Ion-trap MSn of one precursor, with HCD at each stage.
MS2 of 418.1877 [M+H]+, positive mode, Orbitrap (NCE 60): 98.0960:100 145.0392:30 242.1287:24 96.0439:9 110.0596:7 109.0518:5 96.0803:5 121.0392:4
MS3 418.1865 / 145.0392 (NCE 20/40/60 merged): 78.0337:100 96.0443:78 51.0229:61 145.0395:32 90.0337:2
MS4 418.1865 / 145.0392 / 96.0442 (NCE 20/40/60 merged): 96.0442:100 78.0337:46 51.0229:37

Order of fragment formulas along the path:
C23H24N5O3+, minus C15H19N3O2 gives C8H5N2O+
Question: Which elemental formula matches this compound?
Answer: C23H23N5O3
Question: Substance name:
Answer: 7-methoxy-3-[(1-{4-oxo-4H-pyrido[1,2-a]pyrimidin-2-yl}piperidin-4-yl)methyl]-3,4-dihydroquinazolin-4-one
Question: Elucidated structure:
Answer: COc1ccc2c(=O)n(CC3CCN(c4cc(=O)n5ccccc5n4)CC3)cnc2c1
